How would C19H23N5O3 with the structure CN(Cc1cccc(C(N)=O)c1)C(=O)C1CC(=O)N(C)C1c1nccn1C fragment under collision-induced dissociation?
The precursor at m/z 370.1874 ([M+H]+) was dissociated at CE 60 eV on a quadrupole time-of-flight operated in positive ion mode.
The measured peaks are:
m/z (Th)	abundance
178.0981	4
149.0710	2
147.0557	3
134.0607	100
124.0878	11
124.0400	11
123.0562	7
121.0771	9
120.0681	6
119.0590	15
116.0507	3
107.0603	4
106.0661	29
96.0453	3
92.0506	3
91.0550	2
90.0474	2
83.0617	17
79.0556	10
77.0399	6
